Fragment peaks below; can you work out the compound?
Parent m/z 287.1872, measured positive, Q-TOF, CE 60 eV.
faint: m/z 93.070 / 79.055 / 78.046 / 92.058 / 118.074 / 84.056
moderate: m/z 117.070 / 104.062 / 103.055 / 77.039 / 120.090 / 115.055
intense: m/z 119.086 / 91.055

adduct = [M+H]+
formula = C16H22N4O
smiles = Cc1cccc(CN2CCOCC2c2ncnn2C)c1C
